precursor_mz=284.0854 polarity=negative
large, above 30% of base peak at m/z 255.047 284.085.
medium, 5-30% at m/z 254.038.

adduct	[M-H]-
neutral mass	285.0936
candidate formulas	C12H13F2N3O3 (+0.6 ppm), C14H17ClFNO2 (-1.8 ppm), C16H16NO2P (+2.8 ppm), C15H15N3OS (-3.2 ppm), C9H14F3N3O4 (-3.4 ppm); 15 CHNOPSFCl formulas within 5 ppm
formula	C15H15N3OS
smiles	CCOc1ccc(Nc2ncnc3sc(C)cc23)cc1
instrument	Orbitrap ID-X
collision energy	merged NCE 20/30/60
